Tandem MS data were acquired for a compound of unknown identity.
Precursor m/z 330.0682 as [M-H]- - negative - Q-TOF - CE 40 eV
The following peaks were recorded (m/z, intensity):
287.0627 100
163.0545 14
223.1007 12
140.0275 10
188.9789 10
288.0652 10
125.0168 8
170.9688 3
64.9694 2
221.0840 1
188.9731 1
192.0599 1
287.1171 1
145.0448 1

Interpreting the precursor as [M-H]- gives M = 330.0682 + 1.0073, i.e. 331.0755 Da.
Candidates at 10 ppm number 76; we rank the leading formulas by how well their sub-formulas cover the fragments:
C12H18N3O4PS -0.3 ppm, 94%
C11H14FN5O4S +1.3 ppm, 94%
C8H15F2N5O5S -2.2 ppm, 94%
C13H18ClN3O3S -0.8 ppm, 93%
C9H19FN3O5PS -3.7 ppm, 93%
While C13H18ClN3O3S and C12H18N3O4PS explain an equal share of the peaks, the assignment goes to C13H18ClN3O3S (-0.8 ppm, RDBE 6).
Breaking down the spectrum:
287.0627 C12H16ClN2O2S-, loss of isocyanic acid (CHNO)
188.9789 C7H6ClO2S-, loss of C6H11N3O
163.0545 C5H11N2O2S-, loss of C8H6ClNO
125.0168 C7H6Cl-, loss of C6H11N3O3S
Candidate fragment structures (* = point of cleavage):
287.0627 *N1CCC(CNS(=O)(=O)c2ccc(Cl)cc2C)C1
188.9789 *S(=O)(=O)c1ccc(Cl)cc1C
163.0545 *N1CCC(CNS(*)(=O)=O)C1
125.0168 *c1ccc(Cl)cc1C
The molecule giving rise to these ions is Cc1cc(Cl)ccc1S(=O)(=O)NCC1CCN(C(N)=O)C1 (C13H18ClN3O3S).
